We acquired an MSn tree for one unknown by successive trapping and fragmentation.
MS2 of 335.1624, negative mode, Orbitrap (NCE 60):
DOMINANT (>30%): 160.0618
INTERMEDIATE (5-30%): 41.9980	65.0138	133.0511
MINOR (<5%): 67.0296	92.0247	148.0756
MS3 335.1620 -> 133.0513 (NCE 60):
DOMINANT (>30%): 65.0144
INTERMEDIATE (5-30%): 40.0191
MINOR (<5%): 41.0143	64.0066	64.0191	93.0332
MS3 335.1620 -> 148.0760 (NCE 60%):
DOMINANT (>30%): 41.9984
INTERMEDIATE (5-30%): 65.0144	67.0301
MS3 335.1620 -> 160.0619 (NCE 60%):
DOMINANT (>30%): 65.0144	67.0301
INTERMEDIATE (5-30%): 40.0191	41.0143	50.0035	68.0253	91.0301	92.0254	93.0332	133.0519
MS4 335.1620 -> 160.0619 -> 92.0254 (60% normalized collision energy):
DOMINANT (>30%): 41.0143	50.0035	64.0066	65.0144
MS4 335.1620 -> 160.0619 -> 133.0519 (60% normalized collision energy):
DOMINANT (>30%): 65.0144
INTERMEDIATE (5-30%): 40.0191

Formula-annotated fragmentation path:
C18H19N6O- -(C12H14N2O)-> C6H5N4-
C18H19N6O- -(C9H9N5)-> C9H10NO-
C18H19N6O- -(C11H13NO)-> C7H6N5- -(C3H4N2)-> C4H2N3-
C18H19N6O- -(C11H13NO)-> C7H6N5- -(CHN)-> C6H5N4-
Which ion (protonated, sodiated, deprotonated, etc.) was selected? [M-H]-. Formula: C18H20N6O. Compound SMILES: n1cccn1-c1cc(NCCNC(=O)c2ccc(CC)cc2)ncn1.
